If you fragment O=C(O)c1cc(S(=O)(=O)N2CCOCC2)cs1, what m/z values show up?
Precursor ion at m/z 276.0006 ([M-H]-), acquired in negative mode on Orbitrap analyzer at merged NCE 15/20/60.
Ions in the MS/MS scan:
- intense (over 30%): 232.0100 [C8H10NO3S2-] 82.9955 [C4H3S-]
- moderate (5 to 30%): 146.9574 [C4H3O2S2-] 124.0220 63.9619 [O2S-] 275.9998 [C9H10NO5S2-]
- faint (up to 5%): 187.9840 [C6H6NO2S2-] 64.9697 [HO2S-] 56.9799 150.0225 [C4H8NO3S-] 97.0112
